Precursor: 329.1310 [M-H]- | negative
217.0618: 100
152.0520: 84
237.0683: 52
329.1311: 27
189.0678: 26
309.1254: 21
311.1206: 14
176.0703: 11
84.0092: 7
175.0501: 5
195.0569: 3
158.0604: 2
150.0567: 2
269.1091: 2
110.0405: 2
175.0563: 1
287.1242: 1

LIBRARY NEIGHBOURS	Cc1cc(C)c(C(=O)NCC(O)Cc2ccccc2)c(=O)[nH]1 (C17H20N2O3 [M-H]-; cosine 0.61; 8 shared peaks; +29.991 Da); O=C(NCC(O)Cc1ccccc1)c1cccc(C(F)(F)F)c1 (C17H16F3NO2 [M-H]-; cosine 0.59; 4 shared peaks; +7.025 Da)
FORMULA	C18H19FN2O3
FRAGMENTS	311.1206 C18H16FN2O2-; 309.1254 C18H17N2O3-; 237.0683 C11H10FN2O3-; 217.0618 C11H9N2O3-; 176.0703 C10H10NO2-; 175.0501 C9H7N2O2-; 152.0520 C8H7FNO-; 84.0092 C3H2NO2-
NEUTRAL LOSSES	H2O (water) to 311.1206; FH (hydrogen fluoride) to 309.1254; C7H8 (toluene) to 237.0683
RDBE	10
SMILES	CC(=O)Nc1ccc(F)c(C(=O)NCC(O)Cc2ccccc2)c1
NAME	5-acetamido-2-fluoro-N-(2-hydroxy-3-phenylpropyl)benzamide
INSTRUMENT	Bruker timsTOF Pro 2
COLLISION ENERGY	20 eV
CCS	177.6
